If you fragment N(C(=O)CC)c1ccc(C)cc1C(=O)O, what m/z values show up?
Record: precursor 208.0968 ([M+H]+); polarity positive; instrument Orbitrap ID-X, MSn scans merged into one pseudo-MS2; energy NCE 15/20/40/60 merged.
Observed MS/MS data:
x = { 51.0229, 53.0385, 57.0334, 67.0415, 77.0384, 79.0541, 80.0493, 89.0384, 91.0415, 95.0490, 106.0650, 134.0599, 152.0705, 190.0861 };
int = { 0.05, 0.05, 0.06, 0.04, 0.35, 0.55, 0.02, 0.02, 0.04, 0.31, 0.47, 1.00, 0.14, 0.25 };
label = ["", "", "C3H5O+", "", "C6H5+", "C6H7+", "", "C7H5+", "C6H5N+", "C6H7O+", "C7H8N+", "C8H8NO+", "C8H10NO2+", "C11H12NO2+"]
